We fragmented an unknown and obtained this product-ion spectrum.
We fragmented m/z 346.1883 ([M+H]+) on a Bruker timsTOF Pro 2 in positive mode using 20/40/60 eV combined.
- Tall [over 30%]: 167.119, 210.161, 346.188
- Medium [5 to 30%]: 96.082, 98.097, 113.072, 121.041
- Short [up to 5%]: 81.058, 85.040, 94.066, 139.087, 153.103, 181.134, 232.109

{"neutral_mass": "345.1801", "fragments": "210.161 C11H20N3O+; 167.119 C9H15N2O+; 96.082 C6H10N+", "formula": "C17H23N5O3", "groups": "tertiary amine; urea; piperidine; furan", "smiles": "CCN1CCN(C2CCN(Cc3nc(-c4ccoc4)no3)CC2)C1=O", "name": "1-ethyl-3-(1-{[3-(furan-3-yl)-1,2,4-oxadiazol-5-yl]methyl}piperidin-4-yl)imidazolidin-2-one"}
